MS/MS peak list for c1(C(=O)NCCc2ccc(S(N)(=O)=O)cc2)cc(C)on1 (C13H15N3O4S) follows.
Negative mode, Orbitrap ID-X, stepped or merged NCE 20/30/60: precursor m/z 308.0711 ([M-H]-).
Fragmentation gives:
#Ion m/z|abundance|annotation
41.9980|17|CNO-
63.9618|2|O2S-
79.9805|4|H2NO2S-
82.0294|100|C4H4NO-
169.0196|8|C7H7NO2S-
182.0274|2|C8H8NO2S-
225.0338|25|C9H9N2O3S-
308.0714|10|C13H14N3O4S-
